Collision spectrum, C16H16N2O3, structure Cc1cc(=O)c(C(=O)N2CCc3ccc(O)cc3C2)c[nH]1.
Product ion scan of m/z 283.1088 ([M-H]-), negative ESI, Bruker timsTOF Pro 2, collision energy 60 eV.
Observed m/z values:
high, > 30 %:
108.046; 119.050; 132.045; 148.076
mid, 5–30 %:
93.022; 107.038; 133.039; 146.061
CCS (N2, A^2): 170.3
